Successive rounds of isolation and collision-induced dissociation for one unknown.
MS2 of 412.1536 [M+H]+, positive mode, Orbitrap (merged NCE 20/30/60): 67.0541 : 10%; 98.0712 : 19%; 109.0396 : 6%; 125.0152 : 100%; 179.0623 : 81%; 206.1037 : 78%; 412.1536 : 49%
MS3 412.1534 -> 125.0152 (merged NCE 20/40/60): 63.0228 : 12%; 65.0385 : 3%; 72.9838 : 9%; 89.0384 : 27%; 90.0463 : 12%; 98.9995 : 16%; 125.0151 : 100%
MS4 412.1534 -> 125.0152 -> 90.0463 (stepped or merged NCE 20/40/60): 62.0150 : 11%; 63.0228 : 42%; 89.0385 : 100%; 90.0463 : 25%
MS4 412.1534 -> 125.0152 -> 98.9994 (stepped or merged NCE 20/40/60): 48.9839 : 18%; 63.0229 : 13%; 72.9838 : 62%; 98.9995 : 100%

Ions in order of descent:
C21H23ClN5O2+ -(C14H17N5O2)-> C7H6Cl+ -(Cl)-> C7H6+
C21H23ClN5O2+ -(C14H17N5O2)-> C7H6Cl+ -(C2H2)-> C5H4Cl+
{"formula": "C21H22ClN5O2", "smiles": "C1CCC(C(=O)Nc2cc(C)nn2-c2nc(=O)cc(C)[nH]2)(c2ccc(Cl)cc2)C1"}
